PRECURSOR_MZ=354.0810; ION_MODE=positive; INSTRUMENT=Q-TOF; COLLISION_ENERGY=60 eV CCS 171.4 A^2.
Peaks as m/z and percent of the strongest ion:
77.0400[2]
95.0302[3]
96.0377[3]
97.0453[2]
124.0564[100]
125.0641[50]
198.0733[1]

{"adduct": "[M+H]+", "neutral_mass": "353.0733", "precursor_ion": "C16H17FNO5S+", "fragments": "124.0564 C7H7FN+, 96.0377 C6H5F+", "formula": "C16H16FNO5S", "rdbe": "9", "groups": "carboxylic acid, methoxy, aniline nitrogen, sulfonamide, benzene ring, aryl fluoride", "smiles": "COc1ccc(CC(=O)O)cc1S(=O)(=O)N(C)c1ccc(F)cc1"}
